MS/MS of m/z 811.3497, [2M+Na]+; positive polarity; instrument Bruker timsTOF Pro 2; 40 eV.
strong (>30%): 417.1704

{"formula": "C22H23FN4O2"}
